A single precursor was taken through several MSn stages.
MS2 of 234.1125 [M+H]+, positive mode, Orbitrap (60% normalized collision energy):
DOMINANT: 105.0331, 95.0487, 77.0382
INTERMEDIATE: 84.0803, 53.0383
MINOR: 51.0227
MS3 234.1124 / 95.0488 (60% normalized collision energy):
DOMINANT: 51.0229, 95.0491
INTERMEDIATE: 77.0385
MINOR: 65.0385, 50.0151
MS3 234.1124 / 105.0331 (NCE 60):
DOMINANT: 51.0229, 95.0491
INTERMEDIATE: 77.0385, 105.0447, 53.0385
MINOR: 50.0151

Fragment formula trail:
C13H16NO3+, minus C7H9NO2 gives C6H7O+
C13H16NO3+, minus C6H11NO2 gives C7H5O+
{"formula": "C13H15NO3", "smiles": "C1CN(C(=O)c2ccccc2)C(C)(C(=O)O)C1"}
